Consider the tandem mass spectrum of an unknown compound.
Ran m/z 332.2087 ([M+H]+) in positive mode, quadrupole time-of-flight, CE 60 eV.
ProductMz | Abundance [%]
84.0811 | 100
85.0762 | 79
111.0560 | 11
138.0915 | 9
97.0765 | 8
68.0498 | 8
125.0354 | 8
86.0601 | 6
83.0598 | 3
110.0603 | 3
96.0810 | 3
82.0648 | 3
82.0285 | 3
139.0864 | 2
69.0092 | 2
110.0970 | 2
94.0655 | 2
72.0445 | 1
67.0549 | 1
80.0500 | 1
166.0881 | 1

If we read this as [M+H]+, the neutral should be 332.2087 - 1.0073 = 331.2014 Da.
Candidates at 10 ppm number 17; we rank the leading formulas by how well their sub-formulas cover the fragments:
C14H26FN5O3 -1.6 ppm, 100%
C17H25N5O2 +1.8 ppm, 100%
C15H30N3O3P -3.2 ppm, 100%
C14H29N5O2S -8.4 ppm, 100%
Equal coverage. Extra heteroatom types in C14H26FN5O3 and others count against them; C17H25N5O2 stands (+1.8 ppm, RDBE 8).
Peak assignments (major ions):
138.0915 C8H12NO+, loss of C9H14N4O
125.0354 C5H5N2O2+, loss of C12H21N3
111.0560 C5H7N2O+, loss of C12H19N3O
97.0765 C5H9N2+, loss of C12H17N3O2
86.0601 C4H8NO+, loss of C13H18N4O
85.0762 C4H9N2+, loss of C13H17N3O2
84.0811 C5H10N+, loss of C12H16N4O2; tetrahydropyridinium (piperidine type)
83.0598 C4H7N2+, loss of C13H19N3O2
68.0498 C4H6N+, loss of C13H20N4O2
Substructure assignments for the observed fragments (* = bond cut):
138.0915 *CCC(=O)N1CCCC(*)C1
125.0354 *C(=O)CCc1nc(*)no1
111.0560 *c1nc(CCC)no1
97.0765 *C(*)n1cc(C)cn1
Output: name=1-[3-(4-methyl-1H-pyrazol-1-yl)piperidin-1-yl]-3-(3-propyl-1,2,4-oxadiazol-5-yl)propan-1-one; formula=C17H25N5O2; smiles=c1(CCC(=O)N2CCCC(n3cc(C)cn3)C2)nc(CCC)no1
